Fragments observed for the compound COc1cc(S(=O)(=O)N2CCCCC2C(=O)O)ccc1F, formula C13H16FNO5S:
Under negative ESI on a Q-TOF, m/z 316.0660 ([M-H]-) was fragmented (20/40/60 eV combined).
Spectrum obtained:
89.0026 [6.0] C6HO-
90.0105 [5.0] C6H2O-
110.0170 [45.4] C6H3FO-
125.0413 [41.9] C7H6FO-
189.0026 [100.0] C7H6FO3S-
316.0657 [47.5] C13H15FNO5S-
